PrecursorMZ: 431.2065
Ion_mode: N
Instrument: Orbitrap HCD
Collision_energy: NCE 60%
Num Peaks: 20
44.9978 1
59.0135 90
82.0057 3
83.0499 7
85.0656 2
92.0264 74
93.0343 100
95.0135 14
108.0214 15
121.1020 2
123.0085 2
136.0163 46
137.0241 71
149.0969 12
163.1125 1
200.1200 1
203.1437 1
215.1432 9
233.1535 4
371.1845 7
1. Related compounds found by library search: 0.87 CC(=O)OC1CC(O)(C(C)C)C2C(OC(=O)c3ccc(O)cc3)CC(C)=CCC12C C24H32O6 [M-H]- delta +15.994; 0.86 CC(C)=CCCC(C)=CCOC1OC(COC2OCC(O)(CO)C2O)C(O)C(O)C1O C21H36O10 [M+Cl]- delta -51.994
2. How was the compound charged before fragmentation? [M-H]-
3. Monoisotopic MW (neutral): 432.2148
4. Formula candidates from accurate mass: C22H38Cl2N2S (+1.2 ppm), C14H30F2N6O7 (-1.5 ppm), C24H32O7 (-2.4 ppm), C18H37ClO9 (+2.7 ppm), C26H26F2N4 (+2.8 ppm); 65 CHNOPSFCl formulas within 5 ppm
5. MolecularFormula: C24H32O7
6. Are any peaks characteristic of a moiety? 59.0135 = acetate or sugar cross-ring ion
7. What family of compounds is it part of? Benzenoids > Benzene and substituted derivatives > Benzoic acids and derivatives
8. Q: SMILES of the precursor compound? CC(=O)OC1CC(O)(C(C)C)C2C(OC(=O)c3ccc(O)cc3)CC3(C)OC3CC12C
